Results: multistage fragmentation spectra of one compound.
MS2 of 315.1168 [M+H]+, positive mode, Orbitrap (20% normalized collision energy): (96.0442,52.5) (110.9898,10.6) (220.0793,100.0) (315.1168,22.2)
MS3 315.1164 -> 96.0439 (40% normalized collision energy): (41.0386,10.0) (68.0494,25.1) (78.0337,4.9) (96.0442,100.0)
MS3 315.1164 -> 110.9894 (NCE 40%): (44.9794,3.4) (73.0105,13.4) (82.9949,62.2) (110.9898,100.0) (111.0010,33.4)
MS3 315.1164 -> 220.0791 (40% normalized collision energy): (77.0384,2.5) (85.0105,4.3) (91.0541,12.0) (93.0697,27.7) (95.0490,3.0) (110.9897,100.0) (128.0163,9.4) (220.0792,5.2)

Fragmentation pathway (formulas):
C17H19N2O2S+ -(C12H13NOS)-> C5H6NO+
C17H19N2O2S+ -(C12H16N2O)-> C5H3OS+
C17H19N2O2S+ -(C5H5NO)-> C12H14NOS+
- What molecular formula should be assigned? C17H18N2O2S
- Tentative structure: O=C(c1ccsc1)N1C2CCC1CC(Oc1cccnc1)C2
